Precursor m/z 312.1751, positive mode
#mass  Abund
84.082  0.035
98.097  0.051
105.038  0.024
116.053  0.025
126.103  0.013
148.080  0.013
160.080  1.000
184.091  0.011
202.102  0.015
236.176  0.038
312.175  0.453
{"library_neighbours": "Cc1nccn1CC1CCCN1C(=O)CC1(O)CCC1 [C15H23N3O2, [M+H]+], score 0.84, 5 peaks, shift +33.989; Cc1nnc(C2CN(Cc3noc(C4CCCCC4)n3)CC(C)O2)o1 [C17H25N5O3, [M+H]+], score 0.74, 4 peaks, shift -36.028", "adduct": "[M+H]+", "candidate_formulas": "C8H25N9S2 (+1.3 ppm), C15H22F5N (+1.9 ppm), C15H25N3O2S (+3.5 ppm); 25 CHNOPSFCl formulas within 10 ppm", "formula": "C15H25N3O2S", "fragments": "236.176 C13H22N3O+; 160.080 C7H14NOS+; 98.097 C6H12N+; 84.082 C5H10N+", "smiles": "CC1(C)CN(Cc2noc(C3CCCCC3)n2)CCS1=O", "instrument": "Bruker timsTOF Pro 2", "collision_energy": "20 eV", "ccs": "172.3"}
